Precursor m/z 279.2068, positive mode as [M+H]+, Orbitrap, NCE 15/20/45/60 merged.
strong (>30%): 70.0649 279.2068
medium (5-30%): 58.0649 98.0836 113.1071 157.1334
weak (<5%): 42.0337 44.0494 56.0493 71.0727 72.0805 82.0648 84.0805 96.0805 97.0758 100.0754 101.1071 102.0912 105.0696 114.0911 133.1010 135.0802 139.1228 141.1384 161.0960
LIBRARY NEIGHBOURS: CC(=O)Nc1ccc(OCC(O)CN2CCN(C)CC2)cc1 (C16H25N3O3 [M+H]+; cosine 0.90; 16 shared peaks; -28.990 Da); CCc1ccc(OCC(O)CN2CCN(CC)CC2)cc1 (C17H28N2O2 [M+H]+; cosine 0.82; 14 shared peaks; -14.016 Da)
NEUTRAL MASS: 278.1994
CANDIDATE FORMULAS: C16H26N2O2 (+0.3 ppm), C9H26N8S (-2.1 ppm), C11H27ClN6 (+3.4 ppm), C13H27FN2O3 (-3.8 ppm)
FORMULA: C16H26N2O2
FRAGMENTS: 157.1334 C8H17N2O+, 113.1071 C6H13N2+, 98.0836 C5H10N2+, 70.0649 C4H8N+, 58.0649 C3H8N+
SMILES: Cc1cccc(OCC(O)CN2CCN(C)CC2)c1C
